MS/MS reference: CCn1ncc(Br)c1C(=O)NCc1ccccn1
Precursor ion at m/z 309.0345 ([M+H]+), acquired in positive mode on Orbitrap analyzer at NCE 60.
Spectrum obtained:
200.9659|16, 172.9346|100, 110.0600|35, 92.0495|10, 66.0100|18, 65.0385|11
